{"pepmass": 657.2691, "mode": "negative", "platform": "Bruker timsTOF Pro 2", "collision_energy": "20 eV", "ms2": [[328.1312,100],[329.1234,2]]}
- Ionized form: [2M-H]-
- How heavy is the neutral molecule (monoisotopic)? 329.1376
- Formula: C17H19N3O4
- Which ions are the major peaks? 328.1312 C17H18N3O4-
